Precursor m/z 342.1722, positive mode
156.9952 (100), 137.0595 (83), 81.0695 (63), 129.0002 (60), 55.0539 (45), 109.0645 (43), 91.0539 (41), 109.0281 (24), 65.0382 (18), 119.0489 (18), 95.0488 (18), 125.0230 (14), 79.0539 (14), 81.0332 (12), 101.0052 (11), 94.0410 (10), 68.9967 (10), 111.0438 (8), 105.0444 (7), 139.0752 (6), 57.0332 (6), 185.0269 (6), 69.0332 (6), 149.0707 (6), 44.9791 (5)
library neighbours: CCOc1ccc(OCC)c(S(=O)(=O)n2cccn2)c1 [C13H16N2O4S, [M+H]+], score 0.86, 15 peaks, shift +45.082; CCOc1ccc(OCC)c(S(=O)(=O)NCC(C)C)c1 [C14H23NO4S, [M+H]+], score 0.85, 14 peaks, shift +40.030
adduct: [M+H]+
candidate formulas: C14H25F2NO6 (-0.2 ppm), C18H28FNS2 (+0.6 ppm), C17H27NO4S (-3.4 ppm), C14H29Cl2N3O2 (+3.6 ppm); 19 CHNOPSFCl formulas within 5 ppm
formula: C17H27NO4S
precursor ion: C17H28NO4S+
smiles: CCOc1ccc(OCC)c(S(=O)(=O)NC2CCCCCC2)c1
instrument: Orbitrap ID-X
collision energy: NCE 60%
